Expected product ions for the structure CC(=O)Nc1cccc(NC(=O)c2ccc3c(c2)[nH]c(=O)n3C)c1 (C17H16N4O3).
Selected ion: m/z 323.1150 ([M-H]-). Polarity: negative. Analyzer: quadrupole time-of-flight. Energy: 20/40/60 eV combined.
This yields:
M/Z = 107.0616 132.0331 146.0484 147.0564 175.0507 266.0814 281.1053 323.1159
rel_int = 0.04 0.29 0.08 0.35 0.03 0.02 0.56 1.00
